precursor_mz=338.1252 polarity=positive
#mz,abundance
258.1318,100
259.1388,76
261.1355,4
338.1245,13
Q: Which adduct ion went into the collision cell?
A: [M+H]+
Q: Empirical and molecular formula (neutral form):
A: C17H23NO2S2
Q: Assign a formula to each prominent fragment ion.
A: 259.1388 C16H21NS+; 258.1318 C16H20NS+
Q: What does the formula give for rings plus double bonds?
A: 7
Q: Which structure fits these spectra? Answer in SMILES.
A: CC(C)Cc1ccc(-c2csc(C(C)(C)S(C)(=O)=O)n2)cc1
Q: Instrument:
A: Bruker timsTOF Pro 2
Q: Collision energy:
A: 20 eV
Q: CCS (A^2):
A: 184.3
